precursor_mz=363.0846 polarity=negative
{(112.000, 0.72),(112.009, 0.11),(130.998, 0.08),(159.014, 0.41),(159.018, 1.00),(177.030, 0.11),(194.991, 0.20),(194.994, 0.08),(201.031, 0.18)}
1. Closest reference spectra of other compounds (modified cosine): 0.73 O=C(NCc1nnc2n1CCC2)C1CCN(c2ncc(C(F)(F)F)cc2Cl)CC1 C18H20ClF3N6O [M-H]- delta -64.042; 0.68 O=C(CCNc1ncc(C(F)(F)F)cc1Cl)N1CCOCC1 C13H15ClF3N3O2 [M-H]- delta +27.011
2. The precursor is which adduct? [M-H]-
3. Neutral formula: C14H16ClF3N4O2
4. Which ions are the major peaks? 194.994 C6H3ClF3N2-; 159.018 C6H2F3N2-
5. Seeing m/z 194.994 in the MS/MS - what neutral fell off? C8H12N2O2
6. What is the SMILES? CC(=O)N1CCN(CC(=O)Nc2ncc(C(F)(F)F)cc2Cl)CC1
7. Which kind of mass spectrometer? Bruker timsTOF Pro 2
8. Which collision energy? 60 eV
9. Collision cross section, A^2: 178.8
